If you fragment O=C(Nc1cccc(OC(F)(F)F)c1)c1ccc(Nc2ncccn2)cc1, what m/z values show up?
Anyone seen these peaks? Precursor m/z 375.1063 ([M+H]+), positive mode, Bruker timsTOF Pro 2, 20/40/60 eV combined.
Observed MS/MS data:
strong (>30%): 172.0880 198.0672 375.1083
medium (5-30%): 170.0723 176.0326 204.0276
weak (<5%): 93.0577 95.0300 110.0407 130.0661 145.0772 149.0217 161.0218
CCS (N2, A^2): 181.6
